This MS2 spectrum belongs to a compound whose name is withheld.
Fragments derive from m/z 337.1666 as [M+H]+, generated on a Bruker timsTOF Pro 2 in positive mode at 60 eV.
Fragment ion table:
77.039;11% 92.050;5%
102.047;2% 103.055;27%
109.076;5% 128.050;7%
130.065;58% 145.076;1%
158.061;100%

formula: C19H20N4O2
smiles: c1(NC(=O)CCNC(=O)c2cn(C)c3ccccc23)ccc(C)cn1
